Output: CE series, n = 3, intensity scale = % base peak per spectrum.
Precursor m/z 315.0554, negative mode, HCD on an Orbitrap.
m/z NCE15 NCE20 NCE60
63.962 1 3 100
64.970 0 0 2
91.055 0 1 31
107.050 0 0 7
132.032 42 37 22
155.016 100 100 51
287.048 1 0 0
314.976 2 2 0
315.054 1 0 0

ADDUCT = [M-H]-
FRAGMENTS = 63.962 O2S-
FORMULA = C14H12N4O3S
SMILES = Cc1ccc(S(=O)(=O)Nn2nnc3ccccc3c2=O)cc1
NAME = 4-methyl-N-(4-oxo-1,2,3-benzotriazin-3(4H)-yl)benzenesulfonamide
